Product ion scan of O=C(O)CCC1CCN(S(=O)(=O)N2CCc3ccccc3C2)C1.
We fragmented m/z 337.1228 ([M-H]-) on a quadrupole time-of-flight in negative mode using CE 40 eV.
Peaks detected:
strong (>30%): 142.086 [C7H12NO2-]
medium (5-30%): 64.969 [HO2S-] 79.956 [O3S-] 79.979 [H2NO2S-] 124.077 [C7H10NO-] 162.061 [C6H12NO2S-] 166.122 204.033 [C7H10NO4S-]
weak (<5%): 196.044 [C9H10NO2S-] 257.166
